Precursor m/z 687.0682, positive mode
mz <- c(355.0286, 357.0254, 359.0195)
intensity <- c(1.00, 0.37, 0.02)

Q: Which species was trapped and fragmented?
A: [2M+Na]+
Q: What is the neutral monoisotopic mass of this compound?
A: 332.0386
Q: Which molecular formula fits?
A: C16H13ClN2O2S
Q: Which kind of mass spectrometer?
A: Bruker timsTOF Pro 2
Q: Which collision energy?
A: 20 eV
Q: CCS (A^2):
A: 259.9
